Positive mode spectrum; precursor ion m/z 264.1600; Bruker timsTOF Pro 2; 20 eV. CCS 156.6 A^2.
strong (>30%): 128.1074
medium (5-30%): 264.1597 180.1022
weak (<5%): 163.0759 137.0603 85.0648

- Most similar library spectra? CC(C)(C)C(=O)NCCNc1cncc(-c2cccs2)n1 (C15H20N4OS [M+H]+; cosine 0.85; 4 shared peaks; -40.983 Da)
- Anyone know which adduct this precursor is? [M+H]+
- Candidate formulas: C12H22FNO4 (-2.1 ppm), C15H21NO3 (+2.2 ppm), C9H22N5O2P (+6.1 ppm); 8 CHNOPSFCl formulas within 10 ppm
- What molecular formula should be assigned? C15H21NO3
- Peak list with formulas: 180.1022 C10H14NO2+, 163.0759 C10H11O2+, 128.1074 C7H14NO+
- Proposed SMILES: COc1ccc2c(c1)OCCN(C(=O)C(C)(C)C)C2
